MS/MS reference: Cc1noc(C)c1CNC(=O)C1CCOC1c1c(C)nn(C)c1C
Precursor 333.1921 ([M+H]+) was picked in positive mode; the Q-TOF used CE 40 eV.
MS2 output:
tall	110.061 [C6H8NO+]	181.134 [C10H17N2O+]
medium	111.093 [C6H11N2+]	153.067 [C7H9N2O2+]	333.193 [C17H25N4O3+]	163.124 [C10H15N2+]	151.124 [C9H15N2+]	68.051 [C4H6N+]
